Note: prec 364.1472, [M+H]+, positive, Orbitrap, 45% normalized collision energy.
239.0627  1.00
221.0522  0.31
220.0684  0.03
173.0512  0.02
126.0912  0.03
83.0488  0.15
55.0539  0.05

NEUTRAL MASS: 363.1394
FORMULA: C18H19F2N3O3
PRECURSOR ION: C18H20F2N3O3+
SMILES: Cc1cn(-c2c(F)cccc2F)nc1C(=O)N1CCOCC12CCOC2
